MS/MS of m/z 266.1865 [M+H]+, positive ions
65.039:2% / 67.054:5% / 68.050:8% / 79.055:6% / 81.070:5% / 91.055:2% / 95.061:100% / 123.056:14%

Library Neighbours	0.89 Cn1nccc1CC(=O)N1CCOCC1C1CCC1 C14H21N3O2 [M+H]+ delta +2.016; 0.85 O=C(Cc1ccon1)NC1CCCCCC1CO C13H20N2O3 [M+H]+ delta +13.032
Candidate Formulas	C14H23N3O2 (+0.7 ppm), C7H23N9S (-1.8 ppm), C7H20FN9O (+6.6 ppm); 8 CHNOPSFCl formulas within 10 ppm
Formula	C14H23N3O2
Smiles	CC(C)C1OCCC1CNC(=O)Cc1cnn(C)c1
Instrument	Bruker timsTOF Pro 2
Collision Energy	60 eV
Ccs	164.3
